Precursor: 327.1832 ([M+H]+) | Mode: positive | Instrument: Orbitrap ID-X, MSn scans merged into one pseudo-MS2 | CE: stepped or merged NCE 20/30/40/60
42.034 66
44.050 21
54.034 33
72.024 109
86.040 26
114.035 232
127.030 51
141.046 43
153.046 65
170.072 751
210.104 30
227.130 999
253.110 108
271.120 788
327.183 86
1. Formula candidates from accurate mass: C17H27ClN2O2 (-0.6 ppm), C15H23FN4O3 (+1.5 ppm), C13H25F3N4S (+2.2 ppm), C11H22N10S (+2.9 ppm), C13H28FN2O4P (-3.5 ppm); 14 CHNOPSFCl formulas within 5 ppm
2. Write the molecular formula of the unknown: C15H23FN4O3
3. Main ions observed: 271.120 C11H16FN4O3+, 253.110 C11H14FN4O2+, 227.130 C10H16FN4O+, 170.072 C7H9FN3O+, 153.046 C7H6FN2O+, 141.046 C6H6FN2O+, 127.030 C5H4FN2O+, 42.034 C2H4N+
4. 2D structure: c1(N(C)CC2CN(C(=O)OC(C)(C)C)C2)nc(C)c(F)c(=O)[nH]1
